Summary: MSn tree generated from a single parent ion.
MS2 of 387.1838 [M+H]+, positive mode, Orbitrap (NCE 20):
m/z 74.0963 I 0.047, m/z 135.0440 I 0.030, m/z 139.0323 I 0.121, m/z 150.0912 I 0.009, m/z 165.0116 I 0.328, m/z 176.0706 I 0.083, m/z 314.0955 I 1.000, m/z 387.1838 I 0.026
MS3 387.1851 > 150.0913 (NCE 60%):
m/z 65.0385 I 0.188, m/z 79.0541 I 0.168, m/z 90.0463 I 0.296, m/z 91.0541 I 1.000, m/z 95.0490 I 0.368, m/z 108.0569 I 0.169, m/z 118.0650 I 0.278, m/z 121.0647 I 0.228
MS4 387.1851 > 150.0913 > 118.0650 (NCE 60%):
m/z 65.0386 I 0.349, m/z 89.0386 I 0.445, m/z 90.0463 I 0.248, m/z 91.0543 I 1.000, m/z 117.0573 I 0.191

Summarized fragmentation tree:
C20H27N4O2S+ -(C11H15N3OS)-> C9H12NO+ -(CH4O)-> C8H8N+
- Formula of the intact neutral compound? C20H26N4O2S
- In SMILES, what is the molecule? n12ccnc1sc(C(=O)NCC(c1cccc(OC)c1)N(CC)CC)c2C
